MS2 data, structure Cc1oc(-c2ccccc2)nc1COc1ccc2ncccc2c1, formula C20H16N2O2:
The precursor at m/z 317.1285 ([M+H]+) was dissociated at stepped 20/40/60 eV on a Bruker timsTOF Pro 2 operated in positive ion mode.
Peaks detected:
91.0544 3.5; 104.0497 8.9; 117.0578 3.8 (C8H7N+); 118.0655 7.4 (C8H8N+); 146.0607 100.0 (C9H8NO+); 172.0764 6.5 (C11H10NO+); 317.1290 9.5 (C20H17N2O2+)
